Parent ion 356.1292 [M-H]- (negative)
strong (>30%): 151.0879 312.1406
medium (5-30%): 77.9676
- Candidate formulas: C15H20F5NO3 (+0.4 ppm), C15H23N3O5S (+1.8 ppm), C12H21F2N3O7 (+4.8 ppm); 72 CHNOPSFCl formulas within 10 ppm
- Candidate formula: C15H23N3O5S
- Can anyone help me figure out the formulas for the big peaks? 312.1406 C14H22N3O3S-; 151.0879 C8H11N2O-
- Which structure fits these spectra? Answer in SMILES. O=C(O)CC1CCCCN1S(=O)(=O)c1cnn(C2CCOCC2)c1
- MS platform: Bruker timsTOF Pro 2
- Which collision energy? 40 eV
- Collision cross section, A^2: 188.3
